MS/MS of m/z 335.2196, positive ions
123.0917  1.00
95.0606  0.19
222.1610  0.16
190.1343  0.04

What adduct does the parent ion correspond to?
[M+H]+
Provide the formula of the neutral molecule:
C16H26N6O2
Precursor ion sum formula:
C16H27N6O2+
What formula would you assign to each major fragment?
222.1610 C12H20N3O+, 123.0917 C7H11N2+, 95.0606 C5H7N2+
Which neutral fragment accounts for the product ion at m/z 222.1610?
C4H7N3O
Elucidated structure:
CCn1cc(CCN2CC(OC)CC2c2n[nH]c(=O)n2CC)cn1
Instrument:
Bruker timsTOF Pro 2
Which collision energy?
40 eV
CCS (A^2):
179.0
